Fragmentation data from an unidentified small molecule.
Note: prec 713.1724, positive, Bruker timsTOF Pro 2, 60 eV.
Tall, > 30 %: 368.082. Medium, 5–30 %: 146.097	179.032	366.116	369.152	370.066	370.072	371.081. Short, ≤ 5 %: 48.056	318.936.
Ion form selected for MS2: [2M+Na]+. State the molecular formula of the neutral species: C14H20ClN3O3S. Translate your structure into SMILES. CCS(=O)(=O)N(C)CC(=O)N1CCN(C)c2ccc(Cl)cc21.
